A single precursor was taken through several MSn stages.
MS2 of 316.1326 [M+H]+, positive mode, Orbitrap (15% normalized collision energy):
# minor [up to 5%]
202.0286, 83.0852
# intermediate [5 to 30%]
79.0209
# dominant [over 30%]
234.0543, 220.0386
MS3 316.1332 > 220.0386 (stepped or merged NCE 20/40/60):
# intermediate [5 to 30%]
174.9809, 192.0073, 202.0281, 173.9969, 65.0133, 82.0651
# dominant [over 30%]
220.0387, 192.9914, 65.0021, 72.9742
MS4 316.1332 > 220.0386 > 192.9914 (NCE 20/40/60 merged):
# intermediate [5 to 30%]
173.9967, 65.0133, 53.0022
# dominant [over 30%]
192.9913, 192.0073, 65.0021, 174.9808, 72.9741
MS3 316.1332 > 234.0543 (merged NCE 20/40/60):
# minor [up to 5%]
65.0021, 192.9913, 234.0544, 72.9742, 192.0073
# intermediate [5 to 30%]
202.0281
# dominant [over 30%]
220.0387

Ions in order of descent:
C13H22N3O4S+ -(C7H12)-> C6H10N3O4S+
C13H22N3O4S+ -(C6H10)-> C7H12N3O4S+
What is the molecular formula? C13H21N3O4S. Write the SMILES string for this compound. CCN(C1CCCCC1)S(=O)(=O)c1cc(C(=O)OC)n[nH]1.
